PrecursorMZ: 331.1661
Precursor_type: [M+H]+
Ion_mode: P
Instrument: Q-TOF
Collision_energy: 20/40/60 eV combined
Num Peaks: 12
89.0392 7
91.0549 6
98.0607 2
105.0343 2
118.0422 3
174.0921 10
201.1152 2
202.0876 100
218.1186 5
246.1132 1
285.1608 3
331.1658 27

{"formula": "C18H22N2O4", "smiles": "CC1(C(=O)O)CCN(C(=O)c2ccc(CN3CCCC3=O)cc2)C1"}
